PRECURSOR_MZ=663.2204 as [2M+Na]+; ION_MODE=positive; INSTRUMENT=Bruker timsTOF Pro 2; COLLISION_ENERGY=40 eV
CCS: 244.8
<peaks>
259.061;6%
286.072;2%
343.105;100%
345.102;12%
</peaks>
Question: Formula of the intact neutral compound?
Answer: C14H17ClN6O
Question: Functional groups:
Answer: amide, aniline nitrogen, benzene ring, pyrrolidine, aryl chloride
Question: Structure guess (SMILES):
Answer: Cn1nnnc1CNc1ccc(Cl)cc1C(=O)N1CCCC1
